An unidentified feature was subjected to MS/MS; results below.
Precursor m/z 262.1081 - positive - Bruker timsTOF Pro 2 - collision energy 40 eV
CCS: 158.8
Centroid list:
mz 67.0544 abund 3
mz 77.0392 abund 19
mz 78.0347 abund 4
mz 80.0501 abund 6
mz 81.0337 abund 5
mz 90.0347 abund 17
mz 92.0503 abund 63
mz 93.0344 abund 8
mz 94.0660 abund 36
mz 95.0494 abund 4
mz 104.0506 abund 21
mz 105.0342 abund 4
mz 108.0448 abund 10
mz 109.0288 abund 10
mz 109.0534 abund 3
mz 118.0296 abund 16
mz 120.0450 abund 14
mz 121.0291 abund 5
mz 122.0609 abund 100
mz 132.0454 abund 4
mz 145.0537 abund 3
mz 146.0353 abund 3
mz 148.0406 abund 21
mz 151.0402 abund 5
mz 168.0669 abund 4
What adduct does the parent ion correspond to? [M+H]+. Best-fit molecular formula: C14H15NO4. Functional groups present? carboxylic acid, amide, benzene ring. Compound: 2-[3-(cyclopent-3-ene-1-amido)phenoxy]acetic acid. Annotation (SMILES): O=C(O)COc1cccc(NC(=O)C2CC=CC2)c1.
